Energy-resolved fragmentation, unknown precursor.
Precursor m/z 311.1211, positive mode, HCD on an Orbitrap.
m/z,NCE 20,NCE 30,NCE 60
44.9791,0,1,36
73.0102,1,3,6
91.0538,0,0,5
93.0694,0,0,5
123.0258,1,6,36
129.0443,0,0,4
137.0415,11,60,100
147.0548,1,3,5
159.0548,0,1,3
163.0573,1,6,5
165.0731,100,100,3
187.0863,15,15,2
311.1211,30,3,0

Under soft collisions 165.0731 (C10H13S+) leads; under hard collisions 137.0415 (C8H9S+) leads.
Adduct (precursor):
[M+H]+
Write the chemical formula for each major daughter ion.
187.0863 C11H11N2O+; 165.0731 C10H13S+; 137.0415 C8H9S+; 123.0258 C7H7S+; 44.9791 CHS+
What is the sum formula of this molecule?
C18H18N2OS
Inferred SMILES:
Cc1ccc(SCCCn2cnc3ccccc3c2=O)cc1
Compound:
3-{3-[(4-methylphenyl)sulfanyl]propyl}-4(3H)-quinazolinone
